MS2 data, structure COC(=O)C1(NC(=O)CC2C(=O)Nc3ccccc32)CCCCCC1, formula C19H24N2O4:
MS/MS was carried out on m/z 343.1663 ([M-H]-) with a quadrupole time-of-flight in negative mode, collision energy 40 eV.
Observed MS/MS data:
Peak m/z: 116.0506 118.0660 122.0972 128.0501 131.0365 132.0445 144.0455 146.0610 157.0530 169.0406 170.0480 267.1492
Relative: 4 6 4 37 3 6 64 100 4 3 7 12
CCS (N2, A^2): 178.4
